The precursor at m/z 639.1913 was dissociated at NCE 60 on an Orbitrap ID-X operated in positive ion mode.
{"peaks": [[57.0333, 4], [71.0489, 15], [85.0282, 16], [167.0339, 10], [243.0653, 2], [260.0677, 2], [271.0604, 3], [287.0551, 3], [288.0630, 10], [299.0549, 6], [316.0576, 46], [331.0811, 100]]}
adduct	[M+H]+
candidate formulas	C33H33F6O2PS (-0.4 ppm), C21H35F5O16 (-0.8 ppm), C29H34O16 (-1.0 ppm), C27H33ClF2N8O2S2 (+2.5 ppm); 553 CHNOPSFCl formulas within 5 ppm
formula	C29H34O16
np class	Shikimates and Phenylpropanoids / Flavonoids / Flavonols
smiles	COc1cc(O)c2c(=O)c(OC3OC(COC4OC(C)C(O)C(O)C4O)C(O)C(O)C3O)c(-c3ccc(OC)c(O)c3)oc2c1
name	Ombuoside
main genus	Gynostemma
